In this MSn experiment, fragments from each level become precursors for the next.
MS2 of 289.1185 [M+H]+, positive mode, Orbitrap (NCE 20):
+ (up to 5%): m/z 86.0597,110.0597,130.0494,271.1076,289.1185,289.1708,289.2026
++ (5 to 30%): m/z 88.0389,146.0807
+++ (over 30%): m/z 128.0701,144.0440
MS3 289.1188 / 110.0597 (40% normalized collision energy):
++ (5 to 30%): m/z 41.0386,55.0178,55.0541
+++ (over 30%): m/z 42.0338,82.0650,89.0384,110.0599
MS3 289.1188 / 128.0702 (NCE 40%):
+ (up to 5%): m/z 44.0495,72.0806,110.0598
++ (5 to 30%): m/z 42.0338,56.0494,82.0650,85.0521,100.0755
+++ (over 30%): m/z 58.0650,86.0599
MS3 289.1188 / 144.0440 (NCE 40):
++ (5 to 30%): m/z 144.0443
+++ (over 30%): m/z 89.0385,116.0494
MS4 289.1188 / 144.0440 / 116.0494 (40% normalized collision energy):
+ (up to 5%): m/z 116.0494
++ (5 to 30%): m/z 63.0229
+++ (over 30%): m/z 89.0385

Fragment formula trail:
C15H17N2O4+, minus C9H9NO3 gives C6H8NO+
C15H17N2O4+, minus C9H7NO2 gives C6H10NO2+
C15H17N2O4+, minus C6H11NO3 gives C9H6NO+, minus CO gives C8H6N+
- Formula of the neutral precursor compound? C15H16N2O4
- Identify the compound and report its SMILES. O=C(O)CC1CN(C(=O)c2cc3ccccc3[nH]2)CCO1
